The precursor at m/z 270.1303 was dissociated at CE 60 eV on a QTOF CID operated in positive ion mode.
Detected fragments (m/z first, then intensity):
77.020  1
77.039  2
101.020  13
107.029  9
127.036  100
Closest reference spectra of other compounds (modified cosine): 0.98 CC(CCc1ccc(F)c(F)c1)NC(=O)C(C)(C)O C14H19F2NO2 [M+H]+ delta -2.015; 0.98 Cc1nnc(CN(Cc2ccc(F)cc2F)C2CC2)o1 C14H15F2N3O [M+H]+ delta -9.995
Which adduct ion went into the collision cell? [M+H]+
Formula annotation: C14H17F2NO2
Fragment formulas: 127.036 C7H5F2+, 107.029 C7H4F+
Proposed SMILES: CCC(NC(=O)C1CCOC1)c1cc(F)ccc1F
